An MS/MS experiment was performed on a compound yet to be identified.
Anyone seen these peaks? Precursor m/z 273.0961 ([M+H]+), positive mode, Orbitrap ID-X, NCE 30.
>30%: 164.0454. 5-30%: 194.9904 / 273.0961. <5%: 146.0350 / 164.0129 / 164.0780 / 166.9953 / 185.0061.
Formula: C11H11F3N4O
Compound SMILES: CCN(CC(F)(F)F)C(=O)c1cn2cccnc2n1
